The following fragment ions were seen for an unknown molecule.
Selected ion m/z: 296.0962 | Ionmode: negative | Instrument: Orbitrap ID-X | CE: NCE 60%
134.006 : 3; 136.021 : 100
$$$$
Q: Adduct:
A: [M-H]-
Q: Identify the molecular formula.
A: C14H19NO4S
Q: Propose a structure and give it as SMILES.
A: CC(C)(C)OC(=O)NC(C(=O)O)c1ccc(SC)cc1
